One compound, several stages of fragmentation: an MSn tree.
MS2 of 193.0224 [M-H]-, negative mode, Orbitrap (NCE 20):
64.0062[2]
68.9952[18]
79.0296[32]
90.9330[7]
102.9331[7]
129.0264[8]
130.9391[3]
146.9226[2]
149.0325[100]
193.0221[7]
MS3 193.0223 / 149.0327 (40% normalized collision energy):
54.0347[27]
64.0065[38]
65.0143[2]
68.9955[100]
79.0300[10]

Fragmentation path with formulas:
C6H4F3N2O2-, minus CO2 gives C5H4F3N2-
What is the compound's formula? C6H5F3N2O2. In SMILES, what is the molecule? Cn1nc(C(F)(F)F)cc1C(=O)O.
